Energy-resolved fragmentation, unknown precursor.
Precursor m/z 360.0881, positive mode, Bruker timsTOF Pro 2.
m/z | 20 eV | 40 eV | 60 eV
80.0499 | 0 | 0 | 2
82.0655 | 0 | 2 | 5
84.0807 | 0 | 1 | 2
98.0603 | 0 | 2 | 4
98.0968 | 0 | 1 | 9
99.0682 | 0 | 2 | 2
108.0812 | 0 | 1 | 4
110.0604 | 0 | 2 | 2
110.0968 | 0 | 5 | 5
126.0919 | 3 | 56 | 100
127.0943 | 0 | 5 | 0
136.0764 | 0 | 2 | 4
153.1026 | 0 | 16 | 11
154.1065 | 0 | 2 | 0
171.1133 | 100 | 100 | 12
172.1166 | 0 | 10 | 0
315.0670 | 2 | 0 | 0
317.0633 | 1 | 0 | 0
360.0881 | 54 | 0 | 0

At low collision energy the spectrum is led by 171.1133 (C8H15N2O2+); at high energy, 126.0919 (C7H12NO+) takes over.
1. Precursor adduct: [M+H]+
2. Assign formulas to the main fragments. 171.1133 C8H15N2O2+; 153.1026 C8H13N2O+; 126.0919 C7H12NO+
3. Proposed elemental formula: C15H19Cl2N3O3
4. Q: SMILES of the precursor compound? CC(C(=O)Nc1cc(Cl)ccc1Cl)N1CCCC(O)(C(N)=O)C1
